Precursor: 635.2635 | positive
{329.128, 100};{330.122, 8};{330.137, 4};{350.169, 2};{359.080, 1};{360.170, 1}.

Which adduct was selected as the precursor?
[2M+Na]+
From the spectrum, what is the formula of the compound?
C16H19FN2O3
Note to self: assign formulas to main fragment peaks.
329.128 C16H19FN2NaO3+
Calc. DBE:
8
Instrument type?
Bruker timsTOF Pro 2
Energy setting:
20 eV
Collision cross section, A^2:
252.2
